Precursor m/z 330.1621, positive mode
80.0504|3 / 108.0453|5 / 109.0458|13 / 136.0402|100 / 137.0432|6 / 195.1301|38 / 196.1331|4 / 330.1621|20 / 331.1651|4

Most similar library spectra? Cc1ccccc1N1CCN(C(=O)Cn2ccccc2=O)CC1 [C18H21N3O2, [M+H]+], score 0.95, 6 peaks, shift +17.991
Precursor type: [M+H]+
Give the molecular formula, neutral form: C18H20FN3O2
What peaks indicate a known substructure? 109.0458 = fluorobenzyl
What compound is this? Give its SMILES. Cc1cc(=O)[nH]cc1C(=O)N1CCN(Cc2cccc(F)c2)CC1
Which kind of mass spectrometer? Bruker timsTOF Pro 2
CE: stepped 20/40/60 eV
Collision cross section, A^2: 184.3
